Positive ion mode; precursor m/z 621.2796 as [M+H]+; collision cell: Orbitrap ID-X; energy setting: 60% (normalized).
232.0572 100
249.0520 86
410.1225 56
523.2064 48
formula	C33H35F3N6O3
fragments	523.2064 C27H26F3N6O2+, 410.1225 C21H15F3N5O+
smiles	CC(C)CCNC(=O)c1ccc2c(c1)nc(Nc1n[nH]c3ccc(-c4ccccc4OC(F)(F)F)cc13)n2C1CCC(O)CC1
name	IRAK inhibitor 4
